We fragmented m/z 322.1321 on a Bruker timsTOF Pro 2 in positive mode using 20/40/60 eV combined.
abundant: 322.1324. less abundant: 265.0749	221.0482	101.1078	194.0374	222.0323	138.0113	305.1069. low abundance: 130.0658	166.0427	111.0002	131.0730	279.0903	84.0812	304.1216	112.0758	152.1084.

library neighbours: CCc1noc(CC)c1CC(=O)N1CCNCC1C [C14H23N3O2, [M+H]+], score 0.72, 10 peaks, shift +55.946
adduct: [M+H]+
candidate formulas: C16H20ClN3O2 (+1.3 ppm), C10H20F4N3O2P (+5.9 ppm), C7H21F2N7OS2 (+9.7 ppm); 46 CHNOPSFCl formulas within 10 ppm
formula: C16H20ClN3O2
fragments: 305.1069 C16H18ClN2O2+, 265.0749 C13H14ClN2O2+, 222.0323 C11H9ClNO2+, 221.0482 C11H10ClN2O+, 194.0374 C10H9ClNO+, 138.0113 C7H5ClN+, 130.0658 C9H8N+, 101.1078 C5H13N2+
smiles: CC1CN(C(=O)C2CCN(c3cccc(Cl)c3)C2=O)CCN1
